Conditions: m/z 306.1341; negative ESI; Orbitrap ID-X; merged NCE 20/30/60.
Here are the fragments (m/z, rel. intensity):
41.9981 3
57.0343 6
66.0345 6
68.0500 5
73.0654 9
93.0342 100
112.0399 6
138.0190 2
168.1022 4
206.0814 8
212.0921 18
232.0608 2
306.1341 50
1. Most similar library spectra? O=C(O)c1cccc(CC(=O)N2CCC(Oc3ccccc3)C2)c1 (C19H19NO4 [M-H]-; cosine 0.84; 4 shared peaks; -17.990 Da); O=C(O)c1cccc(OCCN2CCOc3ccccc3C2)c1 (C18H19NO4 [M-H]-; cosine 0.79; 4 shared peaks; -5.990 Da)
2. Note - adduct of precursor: [M-H]-
3. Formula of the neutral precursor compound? C16H21NO5
4. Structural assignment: CC(C)(C)OC(=O)N1CC(Oc2ccccc2)CC1C(=O)O
